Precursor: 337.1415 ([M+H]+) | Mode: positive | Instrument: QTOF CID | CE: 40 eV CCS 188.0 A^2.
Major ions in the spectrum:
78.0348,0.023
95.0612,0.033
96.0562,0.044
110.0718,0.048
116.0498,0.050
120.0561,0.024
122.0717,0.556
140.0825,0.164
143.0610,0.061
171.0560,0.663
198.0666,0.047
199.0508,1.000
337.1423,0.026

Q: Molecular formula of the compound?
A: C17H16N6O2
Q: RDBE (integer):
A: 13
Q: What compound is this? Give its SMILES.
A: O=C(NC1CCc2ncnn2C1)c1cccc(Oc2cnccn2)c1
